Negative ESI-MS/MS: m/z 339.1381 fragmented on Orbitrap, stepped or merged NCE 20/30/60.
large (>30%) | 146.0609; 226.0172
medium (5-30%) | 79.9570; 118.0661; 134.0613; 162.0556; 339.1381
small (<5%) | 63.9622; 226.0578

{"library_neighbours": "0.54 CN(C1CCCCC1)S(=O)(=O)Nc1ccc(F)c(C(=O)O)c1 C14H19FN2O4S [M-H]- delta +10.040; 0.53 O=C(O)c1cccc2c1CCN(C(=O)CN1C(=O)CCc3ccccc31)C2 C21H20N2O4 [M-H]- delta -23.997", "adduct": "[M-H]-", "formula": "C16H24N2O4S", "precursor_ion": "C16H23N2O4S-", "groups": "carboxylic acid; aniline nitrogen; sulfonamide; benzene ring", "smiles": "CN(C1CCCCC1)S(=O)(=O)Nc1cccc(CCC(=O)O)c1"}
